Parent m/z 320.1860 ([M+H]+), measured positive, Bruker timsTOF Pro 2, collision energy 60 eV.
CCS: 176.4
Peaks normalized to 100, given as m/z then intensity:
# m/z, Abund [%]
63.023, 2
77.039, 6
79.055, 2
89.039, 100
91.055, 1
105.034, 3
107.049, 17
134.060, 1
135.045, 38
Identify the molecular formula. C18H25NO4. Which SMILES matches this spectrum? O=C(c1cccc(CO)c1)N1CCC(OCC2CCCO2)CC1.
